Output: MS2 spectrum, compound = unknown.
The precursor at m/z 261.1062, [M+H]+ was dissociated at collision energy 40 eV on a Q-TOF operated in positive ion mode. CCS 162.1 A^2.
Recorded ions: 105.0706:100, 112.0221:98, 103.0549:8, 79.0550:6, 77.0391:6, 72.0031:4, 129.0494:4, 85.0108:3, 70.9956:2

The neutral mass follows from [M+H]+ as 261.1062 - 1.0073 = 260.0989 Da.
Taking C14H16N2OS from the 24 candidates at 10 ppm (+2.3 ppm error, RDBE 8).
Explained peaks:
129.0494 C5H9N2S+, loss of C9H8O
112.0221 C5H6NS+, loss of C9H11NO
105.0706 C8H9+, loss of C6H8N2OS
103.0549 C8H7+, loss of C6H10N2OS
79.0550 C6H7+, loss of C8H10N2OS
77.0391 C6H5+, loss of C8H12N2OS; phenyl
Substructures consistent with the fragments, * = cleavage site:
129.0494 *NCc1nc(C)cs1
112.0221 *Cc1nc(C)cs1
105.0706 *Cc1ccc(C)cc1
103.0549 *Cc1ccc(C)cc1
Name: N-[(4-methyl-1,3-thiazol-2-yl)methyl]-2-(4-methylphenyl)acetamide; Formula: C14H16N2OS; SMILES: Cc1ccc(CC(=O)NCc2nc(C)cs2)cc1
